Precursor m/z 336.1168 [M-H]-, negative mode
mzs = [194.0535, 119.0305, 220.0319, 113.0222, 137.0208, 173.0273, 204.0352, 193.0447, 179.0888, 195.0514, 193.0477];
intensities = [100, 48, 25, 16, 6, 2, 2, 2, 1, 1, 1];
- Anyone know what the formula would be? C16H17F2N3O3
- Exercise: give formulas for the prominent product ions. 194.0535 C9H6F2N3-; 113.0222 C6H3F2-
- RDB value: 9
- Enter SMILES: O=C(COCC1CCCO1)Nc1cc(-c2c(F)cccc2F)[nH]n1
- Name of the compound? N-[5-(2,6-difluorophenyl)-1H-pyrazol-3-yl]-2-[(oxolan-2-yl)methoxy]acetamide
- Instrument: Bruker timsTOF Pro 2
- Energy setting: 60 eV
- Collision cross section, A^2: 182.2
